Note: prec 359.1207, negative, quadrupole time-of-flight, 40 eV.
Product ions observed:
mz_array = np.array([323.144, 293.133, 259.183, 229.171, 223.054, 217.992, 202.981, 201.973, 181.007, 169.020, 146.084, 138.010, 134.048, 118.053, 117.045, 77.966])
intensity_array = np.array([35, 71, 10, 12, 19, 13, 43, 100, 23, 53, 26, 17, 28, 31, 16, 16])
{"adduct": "[M-H]-", "precursor_ion": "C16H24ClN2O3S-", "formula": "C16H25ClN2O3S", "name": "2-chloro-4-{[(2-cyclohexyl-1-hydroxypropan-2-yl)amino]methyl}benzene-1-sulfonamide", "smiles": "CC(CO)(NCc1ccc(S(N)(=O)=O)c(Cl)c1)C1CCCCC1"}
